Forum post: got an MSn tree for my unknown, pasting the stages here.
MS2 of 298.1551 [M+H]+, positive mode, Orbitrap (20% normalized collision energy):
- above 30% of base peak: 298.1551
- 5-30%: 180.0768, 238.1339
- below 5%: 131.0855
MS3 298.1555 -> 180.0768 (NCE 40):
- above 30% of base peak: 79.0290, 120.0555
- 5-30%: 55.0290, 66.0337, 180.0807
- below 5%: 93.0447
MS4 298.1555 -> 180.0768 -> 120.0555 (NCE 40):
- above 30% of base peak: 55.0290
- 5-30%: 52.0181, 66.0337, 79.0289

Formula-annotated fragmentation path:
C17H20N3O2+ -(C9H10)-> C8H10N3O2+ -(C2H4O2)-> C6H6N3+
Formula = C17H19N3O2
Smiles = c1cccc(C2CCN(c3nc(C)cc(C(=O)OC)n3)C2)c1
